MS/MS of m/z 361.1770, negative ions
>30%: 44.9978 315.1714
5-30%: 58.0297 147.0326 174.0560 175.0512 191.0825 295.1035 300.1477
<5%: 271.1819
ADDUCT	[M+HCOO]-
NEUTRAL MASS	316.1787
FORMULA	C18H24N2O3
FRAGMENTS	315.1714 C18H23N2O3-, 191.0825 C10H11N2O2-, 58.0297 C2H4NO-
SMILES	CN1CCOc2ccc(NC(=O)CCC3CCCC3)cc2C1=O
INSTRUMENT	Orbitrap ID-X, MSn scans merged into one pseudo-MS2
COLLISION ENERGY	merged NCE 15/20/40/60
